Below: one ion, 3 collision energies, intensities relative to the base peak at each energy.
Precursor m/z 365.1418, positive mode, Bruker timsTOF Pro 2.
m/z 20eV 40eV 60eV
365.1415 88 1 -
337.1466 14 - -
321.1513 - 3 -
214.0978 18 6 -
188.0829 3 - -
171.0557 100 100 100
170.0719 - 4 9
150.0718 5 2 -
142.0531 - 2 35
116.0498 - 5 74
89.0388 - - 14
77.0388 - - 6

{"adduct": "[M+H]+", "fragments": "337.1466 C19H18FN4O+, 214.0978 C12H12N3O+, 171.0557 C10H7N2O+, 142.0531 C9H6N2+, 116.0498 C8H6N+, 89.0388 C7H5+", "formula": "C20H17FN4O2", "smiles": "O=C(c1ccn(-c2ccccc2)n1)N1CCN(c2cccc(F)c2)C(=O)C1", "name": "1-(3-fluorophenyl)-4-(1-phenyl-1H-pyrazole-3-carbonyl)piperazin-2-one"}
